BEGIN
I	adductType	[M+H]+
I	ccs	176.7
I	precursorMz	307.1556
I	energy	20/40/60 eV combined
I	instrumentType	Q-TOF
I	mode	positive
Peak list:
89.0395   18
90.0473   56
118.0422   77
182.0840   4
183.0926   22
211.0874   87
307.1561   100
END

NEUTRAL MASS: 306.1481
FORMULA: C18H18N4O
SMILES: Cc1cc(C)n(Cc2ccc(C(=O)Nc3cccnc3)cc2)n1
